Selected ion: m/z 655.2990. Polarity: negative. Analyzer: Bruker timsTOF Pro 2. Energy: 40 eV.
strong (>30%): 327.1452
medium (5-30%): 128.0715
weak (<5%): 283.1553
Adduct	[2M-H]-
Formula	C17H20N4O3
Precursor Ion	C34H39N8O6-
Fragments	327.1452 C17H19N4O3-; 128.0715 C6H10NO2-
Rdbe	10
Name	1-[3-(4-phenyl-4H-1,2,4-triazol-3-yl)propanoyl]piperidine-3-carboxylic acid
Smiles	O=C(O)C1CCCN(C(=O)CCc2nncn2-c2ccccc2)C1
